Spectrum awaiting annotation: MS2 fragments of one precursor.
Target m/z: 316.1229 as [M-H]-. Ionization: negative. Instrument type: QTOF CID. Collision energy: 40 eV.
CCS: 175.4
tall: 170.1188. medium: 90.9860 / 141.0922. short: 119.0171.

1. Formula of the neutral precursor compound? C14H23NO5S
2. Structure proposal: O=C(O)C(CNC(=O)C1CCCS1(=O)=O)C1CCCCC1
